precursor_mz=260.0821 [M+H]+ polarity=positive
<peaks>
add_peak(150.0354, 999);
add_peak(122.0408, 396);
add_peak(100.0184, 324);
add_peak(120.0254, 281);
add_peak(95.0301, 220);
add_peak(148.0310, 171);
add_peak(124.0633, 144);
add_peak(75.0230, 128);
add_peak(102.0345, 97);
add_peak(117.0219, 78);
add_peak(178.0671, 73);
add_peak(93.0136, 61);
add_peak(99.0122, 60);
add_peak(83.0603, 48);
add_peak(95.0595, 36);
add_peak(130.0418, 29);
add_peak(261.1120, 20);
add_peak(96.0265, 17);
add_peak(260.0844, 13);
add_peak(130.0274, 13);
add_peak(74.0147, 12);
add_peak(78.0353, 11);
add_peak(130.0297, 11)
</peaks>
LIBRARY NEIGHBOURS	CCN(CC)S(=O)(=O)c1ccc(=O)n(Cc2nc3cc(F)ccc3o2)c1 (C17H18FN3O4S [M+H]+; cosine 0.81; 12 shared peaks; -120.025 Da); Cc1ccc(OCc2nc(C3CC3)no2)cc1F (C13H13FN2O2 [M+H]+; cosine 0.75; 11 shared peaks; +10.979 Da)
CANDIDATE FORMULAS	C8H10F5N3O (+1.6 ppm), C6H18N3O4PS (-2.9 ppm), C8H19ClNO4P (+3.1 ppm), C13H10FN3O2 (-3.4 ppm), C9H6FN9 (+7.0 ppm); 24 CHNOPSFCl formulas within 10 ppm
FORMULA	C13H10FN3O2
PRECURSOR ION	C13H11FN3O2+
FRAGMENTS	150.0354 C8H5FNO+, 122.0408 C7H5FN+, 100.0184 C7H2N+
RDBE	10
SMILES	N#Cc1ccc(OCc2nc(C3CC3)no2)c(F)c1
INSTRUMENT	Bruker timsTOF Pro 2
COLLISION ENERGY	20/40/60 eV combined
CCS	160.5
